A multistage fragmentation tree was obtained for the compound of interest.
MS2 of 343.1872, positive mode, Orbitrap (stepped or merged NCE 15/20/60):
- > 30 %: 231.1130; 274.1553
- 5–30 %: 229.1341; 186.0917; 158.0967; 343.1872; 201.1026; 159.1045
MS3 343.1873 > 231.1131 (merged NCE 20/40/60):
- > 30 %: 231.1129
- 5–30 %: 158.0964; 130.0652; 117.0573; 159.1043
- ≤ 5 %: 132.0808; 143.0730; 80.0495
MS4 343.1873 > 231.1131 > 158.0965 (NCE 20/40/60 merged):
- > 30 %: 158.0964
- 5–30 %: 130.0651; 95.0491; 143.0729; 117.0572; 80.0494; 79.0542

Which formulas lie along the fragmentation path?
C17H23N6O2+ -(C4H8N4)-> C13H15N2O2+ -(C2H3NO2)-> C11H12N+
ADDUCT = [M+H]+
FORMULA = C17H22N6O2
SMILES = NC(=O)C1CCCN(c2ccc(C(=O)NCCn3cncn3)cc2)C1
